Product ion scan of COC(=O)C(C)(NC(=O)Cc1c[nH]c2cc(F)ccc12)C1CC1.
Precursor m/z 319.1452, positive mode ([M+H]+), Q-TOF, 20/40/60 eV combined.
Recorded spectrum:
major: 148.0562 [C9H7FN+]
moderate: 84.0816 [C5H10N+] 127.0758 [C7H11O2+] 128.0500 [C9H6N+] 144.1025 [C7H14NO2+] 193.0779 [C10H10FN2O+] 259.1249 [C15H16FN2O+] 319.1461 [C17H20FN2O3+]
